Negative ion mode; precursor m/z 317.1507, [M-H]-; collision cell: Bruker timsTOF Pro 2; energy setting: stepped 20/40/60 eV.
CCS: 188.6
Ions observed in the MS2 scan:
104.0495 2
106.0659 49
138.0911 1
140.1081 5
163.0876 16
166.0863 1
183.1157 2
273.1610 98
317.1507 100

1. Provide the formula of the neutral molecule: C17H22N2O4
2. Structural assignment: Cc1ccc(NC(=O)CN2CCCCCCC2=O)cc1C(=O)O
